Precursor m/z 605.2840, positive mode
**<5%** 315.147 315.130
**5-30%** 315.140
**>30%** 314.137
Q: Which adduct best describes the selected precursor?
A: [2M+Na]+
Q: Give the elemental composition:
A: C16H21NO4
Q: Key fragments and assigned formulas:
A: 314.137 C16H21NNaO4+
Q: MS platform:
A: Bruker timsTOF Pro 2
Q: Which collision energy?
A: 20 eV
Q: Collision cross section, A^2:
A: 227.9
